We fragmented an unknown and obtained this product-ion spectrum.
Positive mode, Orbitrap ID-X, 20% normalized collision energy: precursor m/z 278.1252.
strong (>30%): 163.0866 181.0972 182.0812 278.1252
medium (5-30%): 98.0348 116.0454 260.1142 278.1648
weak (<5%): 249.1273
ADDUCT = [M+H]+
FORMULA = C12H15N5O3
SMILES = O=C(NCc1nc(=O)[nH][nH]1)c1coc(C2CCCC2)n1
